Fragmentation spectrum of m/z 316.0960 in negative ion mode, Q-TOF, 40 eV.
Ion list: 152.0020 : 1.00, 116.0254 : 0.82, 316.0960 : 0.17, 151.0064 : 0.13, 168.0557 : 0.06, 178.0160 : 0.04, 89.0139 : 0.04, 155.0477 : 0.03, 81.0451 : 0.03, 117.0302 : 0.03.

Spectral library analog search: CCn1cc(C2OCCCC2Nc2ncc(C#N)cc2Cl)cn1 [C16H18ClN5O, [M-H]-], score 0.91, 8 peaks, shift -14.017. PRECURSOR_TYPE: [M-H]-. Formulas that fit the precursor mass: C15H16ClN5O (-3.3 ppm), C18H17F2NS (-5.4 ppm), C8H18F2N5O4P (-10.0 ppm); 54 CHNOPSFCl formulas within 10 ppm. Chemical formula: C15H16ClN5O. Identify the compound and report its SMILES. Cn1cc(C2OCCCC2Nc2ncc(C#N)cc2Cl)cn1.
